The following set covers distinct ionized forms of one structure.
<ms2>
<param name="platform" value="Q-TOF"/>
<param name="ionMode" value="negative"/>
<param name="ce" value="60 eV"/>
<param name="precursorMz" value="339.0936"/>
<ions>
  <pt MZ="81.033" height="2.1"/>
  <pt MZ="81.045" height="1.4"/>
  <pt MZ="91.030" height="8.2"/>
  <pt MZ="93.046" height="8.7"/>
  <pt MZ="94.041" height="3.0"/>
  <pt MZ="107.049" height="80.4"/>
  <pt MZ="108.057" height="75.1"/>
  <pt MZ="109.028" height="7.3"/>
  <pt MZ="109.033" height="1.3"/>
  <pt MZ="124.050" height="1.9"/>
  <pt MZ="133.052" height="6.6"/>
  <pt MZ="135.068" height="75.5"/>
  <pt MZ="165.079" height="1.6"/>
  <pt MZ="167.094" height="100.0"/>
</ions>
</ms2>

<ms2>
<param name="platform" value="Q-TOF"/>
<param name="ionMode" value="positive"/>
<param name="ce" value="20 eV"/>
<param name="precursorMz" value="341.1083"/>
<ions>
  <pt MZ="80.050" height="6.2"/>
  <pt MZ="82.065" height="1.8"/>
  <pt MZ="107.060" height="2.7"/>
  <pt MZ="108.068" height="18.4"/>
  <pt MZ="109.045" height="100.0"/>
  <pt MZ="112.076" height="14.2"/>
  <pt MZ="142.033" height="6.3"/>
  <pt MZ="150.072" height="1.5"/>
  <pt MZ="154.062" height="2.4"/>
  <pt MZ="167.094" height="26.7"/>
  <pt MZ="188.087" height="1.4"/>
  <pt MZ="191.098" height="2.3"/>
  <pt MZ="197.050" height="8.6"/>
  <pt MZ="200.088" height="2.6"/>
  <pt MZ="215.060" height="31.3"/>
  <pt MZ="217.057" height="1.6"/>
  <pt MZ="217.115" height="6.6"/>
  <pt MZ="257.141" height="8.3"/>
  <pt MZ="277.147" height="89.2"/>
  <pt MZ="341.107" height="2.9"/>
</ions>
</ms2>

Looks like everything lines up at 340.1009 from 339.0936 as [M-H]-; 340.1010 from 341.1083 as [M+H]+ neutral.
What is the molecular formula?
C14H17FN4O3S
What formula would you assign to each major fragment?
from the [M+H]+ precursor, 109.045 C7H6F+, 108.068 C6H8N2+, 80.050 C5H6N+
Output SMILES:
COC1CN(S(=O)(=O)Cc2ccc(F)cc2)CC1c1c[nH]nn1
Identified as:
4-[(3S,4S)-1-[(4-fluorophenyl)methanesulfonyl]-4-methoxypyrrolidin-3-yl]-1H-1,2,3-triazole
